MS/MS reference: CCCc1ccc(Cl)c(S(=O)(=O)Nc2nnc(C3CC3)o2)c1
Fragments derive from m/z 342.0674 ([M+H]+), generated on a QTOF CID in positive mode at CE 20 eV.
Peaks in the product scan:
# mass/charge int assignment
115.055 22 C9H7+
117.070 42 C9H9+
124.051 24 C5H6N3O+
125.016 62 C7H6Cl+
125.059 21
153.047 131 C9H10Cl+
181.053 379
217.009 386 C9H10ClO2S+
342.068 1000 C14H17ClN3O3S+
CCS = 178.9
